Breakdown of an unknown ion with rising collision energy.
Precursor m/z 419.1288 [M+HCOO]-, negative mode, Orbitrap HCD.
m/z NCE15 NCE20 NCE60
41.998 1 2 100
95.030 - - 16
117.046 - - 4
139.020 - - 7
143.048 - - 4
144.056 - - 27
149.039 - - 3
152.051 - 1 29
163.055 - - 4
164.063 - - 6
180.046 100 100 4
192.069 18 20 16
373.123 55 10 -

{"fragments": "373.123 C17H15F2N6O2-, 192.069 C8H7FN5-, 152.051 C8H7FNO-, 144.056 C8H6N3-, 95.030 C6H4F-, 41.998 CNO-", "formula": "C17H16F2N6O2", "smiles": "Cc1nnnn1-c1cc(NC(=O)NCC(O)c2ccc(F)cc2)ccc1F"}
